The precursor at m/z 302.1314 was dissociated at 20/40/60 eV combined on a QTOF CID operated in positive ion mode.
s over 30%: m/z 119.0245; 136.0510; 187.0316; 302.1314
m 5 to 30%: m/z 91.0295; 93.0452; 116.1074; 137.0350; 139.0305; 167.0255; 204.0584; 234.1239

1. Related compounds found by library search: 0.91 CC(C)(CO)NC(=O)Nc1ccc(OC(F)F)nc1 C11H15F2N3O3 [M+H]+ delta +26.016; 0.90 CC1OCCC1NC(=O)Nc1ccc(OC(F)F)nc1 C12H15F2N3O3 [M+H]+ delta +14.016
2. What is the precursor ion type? [M+H]+
3. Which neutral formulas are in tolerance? C13H17F2N3O3 (+1.1 ppm), C8H21ClFN7S (-3.5 ppm), C13H17F6N (-8.0 ppm); 32 CHNOPSFCl formulas within 10 ppm
4. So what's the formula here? C13H17F2N3O3
5. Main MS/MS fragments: 234.1239 C12H16N3O2+, 187.0316 C7H5F2N2O2+, 139.0305 C6H4FN2O+, 137.0350 C6H5N2O2+, 136.0510 C6H6N3O+, 119.0245 C6H3N2O+, 93.0452 C5H5N2+, 91.0295 C5H3N2+
6. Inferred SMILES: CCC1OCCC1NC(=O)Nc1ccc(OC(F)F)nc1
